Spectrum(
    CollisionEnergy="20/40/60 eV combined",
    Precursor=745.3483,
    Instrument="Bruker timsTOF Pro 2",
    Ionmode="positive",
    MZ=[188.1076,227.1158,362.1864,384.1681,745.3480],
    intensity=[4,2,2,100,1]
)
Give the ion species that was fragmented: [2M+Na]+. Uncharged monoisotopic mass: 361.1790. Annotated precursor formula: C44H46N6NaO4+. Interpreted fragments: 384.1681 C22H23N3NaO2+; 188.1076 C12H14NO+. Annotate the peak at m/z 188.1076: C12H14NO+. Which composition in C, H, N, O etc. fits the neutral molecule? C22H23N3O2. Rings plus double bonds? 13. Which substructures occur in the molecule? amide, lactam, benzene ring, indole. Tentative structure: Cc1ccc2[nH]c(C(=O)NC(C)c3cccc(N4CCCC4=O)c3)cc2c1.
